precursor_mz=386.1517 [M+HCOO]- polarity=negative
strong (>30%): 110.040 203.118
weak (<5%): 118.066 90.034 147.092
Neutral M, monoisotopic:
341.1540
Which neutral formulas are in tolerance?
C19H20FN3O2 (-1.3 ppm), C13H28ClN3O3S (-1.4 ppm), C12H17F2N9O (+3.2 ppm), C14H29ClNO4P (+3.6 ppm); 24 CHNOPSFCl formulas within 5 ppm
What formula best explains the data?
C19H20FN3O2
Connectivity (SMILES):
O=C(CC)N1CCc2ccc(NC(=O)Nc3ccccc3F)cc2C1
Instrument:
Orbitrap ID-X
CE:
60% (normalized)
